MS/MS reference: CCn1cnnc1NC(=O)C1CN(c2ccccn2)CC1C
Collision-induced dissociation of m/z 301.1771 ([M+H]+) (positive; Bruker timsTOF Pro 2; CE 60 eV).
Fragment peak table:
strong (>30%): 78.0342 85.0510 107.0598 119.0601 144.0810 145.0753 146.0824 156.0681 171.0920
medium (5-30%): 80.0491 95.0491 111.0305 113.0817 118.0658 121.0399 130.0647 131.0610 159.0920 161.1066 189.1038
Ion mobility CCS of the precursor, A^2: 174.7
